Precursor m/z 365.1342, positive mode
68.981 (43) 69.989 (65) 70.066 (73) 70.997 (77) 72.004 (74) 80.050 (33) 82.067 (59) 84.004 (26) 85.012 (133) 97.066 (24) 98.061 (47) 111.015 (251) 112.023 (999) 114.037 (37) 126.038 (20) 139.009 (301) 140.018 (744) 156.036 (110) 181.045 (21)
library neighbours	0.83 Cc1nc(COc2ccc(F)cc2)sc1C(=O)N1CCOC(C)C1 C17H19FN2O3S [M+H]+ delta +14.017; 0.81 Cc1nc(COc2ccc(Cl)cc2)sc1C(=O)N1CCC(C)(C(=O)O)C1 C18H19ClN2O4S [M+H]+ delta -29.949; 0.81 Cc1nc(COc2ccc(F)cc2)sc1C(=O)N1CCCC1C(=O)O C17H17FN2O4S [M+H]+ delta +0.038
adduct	[M+H]+
formula	C18H21FN2O3S
smiles	COCC(NC(=O)c1sc(COc2ccc(F)cc2)nc1C)C1CC1
instrument	Bruker timsTOF Pro 2
collision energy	60 eV
ccs	195.1
